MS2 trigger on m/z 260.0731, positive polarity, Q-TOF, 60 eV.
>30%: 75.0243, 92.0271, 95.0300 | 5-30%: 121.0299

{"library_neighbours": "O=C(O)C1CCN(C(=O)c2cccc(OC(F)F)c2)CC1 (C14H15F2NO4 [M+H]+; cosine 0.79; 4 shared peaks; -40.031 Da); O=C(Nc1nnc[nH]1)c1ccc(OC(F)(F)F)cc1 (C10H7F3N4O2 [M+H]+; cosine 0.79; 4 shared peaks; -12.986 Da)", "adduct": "[M+H]+", "formula": "C11H11F2NO4", "precursor_ion": "C11H12F2NO4+", "smiles": "C(CNC(=O)c1cccc(OC(F)F)c1)C(=O)O", "name": "3-{[3-(difluoromethoxy)phenyl]formamido}propanoic acid"}
